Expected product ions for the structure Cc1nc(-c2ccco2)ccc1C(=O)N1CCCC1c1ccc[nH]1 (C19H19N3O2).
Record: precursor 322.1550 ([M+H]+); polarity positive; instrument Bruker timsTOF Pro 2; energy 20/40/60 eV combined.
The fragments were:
S > 30 %: 158.060 186.055 322.156. M 5–30 %: 77.038 103.054 120.081 130.066 159.067.
Ion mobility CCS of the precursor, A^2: 174.5
